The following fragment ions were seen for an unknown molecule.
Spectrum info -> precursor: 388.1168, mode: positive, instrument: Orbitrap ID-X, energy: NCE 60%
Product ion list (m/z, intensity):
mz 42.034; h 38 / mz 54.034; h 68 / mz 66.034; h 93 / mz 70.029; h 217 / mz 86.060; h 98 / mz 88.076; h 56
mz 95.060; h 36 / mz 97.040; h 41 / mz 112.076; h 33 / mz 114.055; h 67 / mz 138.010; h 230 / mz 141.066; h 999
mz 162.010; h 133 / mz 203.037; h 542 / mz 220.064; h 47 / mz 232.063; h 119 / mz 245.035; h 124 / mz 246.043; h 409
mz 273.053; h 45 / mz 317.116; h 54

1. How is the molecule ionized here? [M+H]+
2. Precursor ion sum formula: C18H19ClN5O3+
3. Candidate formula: C18H18ClN5O3
4. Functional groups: amide; benzene ring; morpholine; pyrimidine; aryl chloride
5. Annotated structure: O1CCN(C(=O)Cn2nc3cc(C)nc(-c4cccc(Cl)c4)n3c2=O)CC1
6. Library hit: 5-(3-CHLOROPHENYL)-7-METHYL-2-[2-(MORPHOLIN-4-YL)-2-OXOETHYL]-2H,3H-[1,2,4]TRIAZOLO[4,3-C]PYRIMIDIN-3-ONE
